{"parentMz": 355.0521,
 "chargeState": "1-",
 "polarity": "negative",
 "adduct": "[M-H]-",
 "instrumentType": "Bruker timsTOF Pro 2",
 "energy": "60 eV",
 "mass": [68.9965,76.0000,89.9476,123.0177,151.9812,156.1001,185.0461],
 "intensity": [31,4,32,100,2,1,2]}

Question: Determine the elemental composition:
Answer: C11H15F3N4O2S2
Question: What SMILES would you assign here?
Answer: CC(Sc1nnc(N2CCOCC2)s1)C(=O)NCC(F)(F)F
